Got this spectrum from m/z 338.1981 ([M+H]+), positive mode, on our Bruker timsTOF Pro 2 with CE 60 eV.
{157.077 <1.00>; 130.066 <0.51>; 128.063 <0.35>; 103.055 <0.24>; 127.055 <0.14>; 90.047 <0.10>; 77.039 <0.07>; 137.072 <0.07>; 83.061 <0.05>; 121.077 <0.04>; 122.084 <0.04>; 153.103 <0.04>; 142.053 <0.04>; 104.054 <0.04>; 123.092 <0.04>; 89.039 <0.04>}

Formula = C19H23N5O
Diagnostic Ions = 77.039 = phenyl
Groups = secondary amine, benzene ring, pyrazole
Smiles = c1(-n2cccn2)ccc(CNCC2CCOC2c2ccnn2C)cc1
